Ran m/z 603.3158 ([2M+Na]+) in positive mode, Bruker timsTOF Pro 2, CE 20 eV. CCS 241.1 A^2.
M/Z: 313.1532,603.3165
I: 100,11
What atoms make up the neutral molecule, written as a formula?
C16H22N2O3
Give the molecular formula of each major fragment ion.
313.1532 C16H22N2NaO3+
